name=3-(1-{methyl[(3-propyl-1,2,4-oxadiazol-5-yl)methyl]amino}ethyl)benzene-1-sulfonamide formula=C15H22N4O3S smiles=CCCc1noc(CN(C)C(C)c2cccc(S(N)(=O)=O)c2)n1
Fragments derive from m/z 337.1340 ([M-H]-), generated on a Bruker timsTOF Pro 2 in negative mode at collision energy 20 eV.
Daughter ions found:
MZ=182.0279|INT=12, MZ=183.0358|INT=16, MZ=184.0438|INT=74, MZ=225.0706|INT=31, MZ=337.1340|INT=100
CCS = 188.2
